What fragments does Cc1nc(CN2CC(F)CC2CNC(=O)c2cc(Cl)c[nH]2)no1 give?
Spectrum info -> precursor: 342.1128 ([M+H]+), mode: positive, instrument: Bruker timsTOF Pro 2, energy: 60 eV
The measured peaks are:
80.0500,0.18(C5H6N+) 82.0657,0.59(C5H8N+) 88.0567,0.06(C4H7FN+) 94.0659,0.77 99.9954,0.35(C4H3ClN+) 102.0719,0.64(C5H9FN+) 111.0920,0.21(C6H11N2+) 114.0110,0.08 114.0716,0.64(C6H9FN+) 127.9903,1.00(C5H3ClNO+) 131.0987,0.08(C6H12FN2+) 156.0943,0.09(C7H11FN3+)
